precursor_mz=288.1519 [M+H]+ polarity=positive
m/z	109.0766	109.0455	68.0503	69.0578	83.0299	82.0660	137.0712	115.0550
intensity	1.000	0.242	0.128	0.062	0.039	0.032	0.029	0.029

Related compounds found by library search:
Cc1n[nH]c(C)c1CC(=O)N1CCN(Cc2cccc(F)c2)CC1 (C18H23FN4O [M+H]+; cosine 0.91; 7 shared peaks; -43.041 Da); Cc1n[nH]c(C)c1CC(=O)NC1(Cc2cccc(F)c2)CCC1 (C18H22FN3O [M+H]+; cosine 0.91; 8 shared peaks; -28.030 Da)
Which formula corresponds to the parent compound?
C16H18FN3O
What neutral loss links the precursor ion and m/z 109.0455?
C9H13N3O
Degrees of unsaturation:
9
Structural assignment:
Cc1n[nH]c(C)c1CC(=O)N1CC(c2ccccc2F)C1
Instrument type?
Bruker timsTOF Pro 2
Energy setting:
60 eV
Collision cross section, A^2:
176.4
